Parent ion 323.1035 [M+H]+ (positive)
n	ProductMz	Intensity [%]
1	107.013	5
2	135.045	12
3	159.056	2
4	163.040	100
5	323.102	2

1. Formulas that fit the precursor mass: C18H14N2O4 (+2.7 ppm), C8H20FN2O8P (+6.5 ppm), C15H18N2O4S (-7.8 ppm); 70 CHNOPSFCl formulas within 10 ppm
2. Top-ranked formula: C18H14N2O4
3. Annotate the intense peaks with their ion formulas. 163.040 C9H7O3+, 135.045 C8H7O2+, 107.013 C6H3O2+
4. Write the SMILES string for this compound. O1CCOc2cc(C(=O)Nc3ccc(-c4cnco4)cc3)ccc21
5. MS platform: Bruker timsTOF Pro 2
6. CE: 40 eV
